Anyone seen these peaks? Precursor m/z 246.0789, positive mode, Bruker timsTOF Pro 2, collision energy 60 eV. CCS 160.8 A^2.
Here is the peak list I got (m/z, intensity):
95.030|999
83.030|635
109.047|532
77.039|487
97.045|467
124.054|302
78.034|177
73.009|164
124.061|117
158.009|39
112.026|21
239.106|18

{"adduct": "[M+H]+", "formula": "C11H8FN5O", "smiles": "N#Cc1nncn1CC(=O)Nc1ccc(F)cc1", "name": "2-(3-cyano-4H-1,2,4-triazol-4-yl)-N-(4-fluorophenyl)acetamide"}
